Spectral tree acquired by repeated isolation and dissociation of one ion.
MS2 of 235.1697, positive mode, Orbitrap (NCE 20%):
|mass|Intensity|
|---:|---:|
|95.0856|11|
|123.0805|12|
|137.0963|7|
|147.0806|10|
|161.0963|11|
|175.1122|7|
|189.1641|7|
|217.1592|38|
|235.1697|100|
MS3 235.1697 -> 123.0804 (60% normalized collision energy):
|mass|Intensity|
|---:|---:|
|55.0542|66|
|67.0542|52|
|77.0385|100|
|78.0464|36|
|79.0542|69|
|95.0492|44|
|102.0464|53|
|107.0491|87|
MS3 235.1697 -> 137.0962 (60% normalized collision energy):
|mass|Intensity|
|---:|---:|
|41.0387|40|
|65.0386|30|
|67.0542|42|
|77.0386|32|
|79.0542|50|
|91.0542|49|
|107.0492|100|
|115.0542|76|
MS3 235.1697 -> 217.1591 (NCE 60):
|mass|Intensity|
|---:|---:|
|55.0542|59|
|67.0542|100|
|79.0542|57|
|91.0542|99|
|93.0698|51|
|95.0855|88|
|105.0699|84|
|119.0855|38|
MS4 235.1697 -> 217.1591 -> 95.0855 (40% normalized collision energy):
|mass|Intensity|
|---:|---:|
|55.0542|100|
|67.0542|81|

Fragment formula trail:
C15H23O2+ -(C7H12O)-> C8H11O+
C15H23O2+ -(C6H10O)-> C9H13O+
C15H23O2+ -(H2O)-> C15H21O+ -(C8H10O)-> C7H11+
- PRECURSOR_TYPE: [M+H]+
- Give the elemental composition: C15H22O2
- Classification: Sesquiterpenoids
- To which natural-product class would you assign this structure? Terpenoids; Sesquiterpenoids
- Any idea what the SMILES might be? CC(C)=C1CC2(C)C(=CC1=O)CCC(O)C2C
- Putative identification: Isopetasol
- Family-level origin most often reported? Asteraceae
